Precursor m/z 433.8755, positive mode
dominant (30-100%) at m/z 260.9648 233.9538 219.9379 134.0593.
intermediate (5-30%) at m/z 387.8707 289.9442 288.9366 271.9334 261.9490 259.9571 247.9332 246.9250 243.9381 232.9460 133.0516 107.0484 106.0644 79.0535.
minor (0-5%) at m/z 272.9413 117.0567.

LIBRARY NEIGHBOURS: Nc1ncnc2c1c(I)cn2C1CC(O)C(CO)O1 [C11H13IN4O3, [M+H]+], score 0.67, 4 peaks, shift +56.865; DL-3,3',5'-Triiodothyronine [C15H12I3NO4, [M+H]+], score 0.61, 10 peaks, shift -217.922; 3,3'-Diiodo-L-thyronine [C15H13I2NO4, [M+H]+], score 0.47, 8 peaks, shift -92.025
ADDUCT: [M+H]+
FORMULA: C9H9I2NO3
PRECURSOR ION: C9H10I2NO3+
FRAGMENTS: 260.9648 C8H8INO+; 259.9571 C8H7INO+; 243.9381 C8H5IO+; 233.9538 C7H7IO+; 219.9379 C6H5IO+
RDBE: 5
CLASS: Carboxylic acids and derivatives
SMILES: c1(I)cc(CC(N)C(=O)O)cc(I)c1O
NAME: 3,5-Diiodo-L-tyrosine
REPORTED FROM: Homo sapiens
INSTRUMENT: Orbitrap ID-X
COLLISION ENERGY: 60% (normalized)
